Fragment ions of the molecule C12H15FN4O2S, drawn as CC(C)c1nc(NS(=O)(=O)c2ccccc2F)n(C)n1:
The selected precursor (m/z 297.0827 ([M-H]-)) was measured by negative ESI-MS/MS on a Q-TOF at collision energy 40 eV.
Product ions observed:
117.046 = 100
139.099 = 53 C6H11N4-
138.091 = 46
132.033 = 36
95.033 = 32
116.038 = 30
137.083 = 29 C6H9N4-
209.026 = 24
181.007 = 23
245.014 = 21
110.072 = 20 C5H8N3-
281.051 = 20 C11H10FN4O2S-
208.018 = 18
156.044 = 17
210.034 = 16
246.022 = 15 C10H6N4O2S-
Collision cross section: 165.2
